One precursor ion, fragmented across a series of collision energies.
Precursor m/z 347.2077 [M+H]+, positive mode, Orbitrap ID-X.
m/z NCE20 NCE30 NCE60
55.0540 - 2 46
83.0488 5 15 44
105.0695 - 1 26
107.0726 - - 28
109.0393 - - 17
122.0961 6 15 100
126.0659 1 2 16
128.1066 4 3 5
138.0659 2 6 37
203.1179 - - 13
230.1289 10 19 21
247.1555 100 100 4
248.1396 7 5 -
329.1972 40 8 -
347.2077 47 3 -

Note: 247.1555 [C13H19N4O+] is the top peak at low CE, replaced by 122.0961 [C8H12N+] once the energy is high.
- Provide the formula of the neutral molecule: C18H26N4O3
- Tentative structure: C12(NC(=O)C3CC3C)CC(CNc3nccc(OC)n3)(C1)OC2(C)C
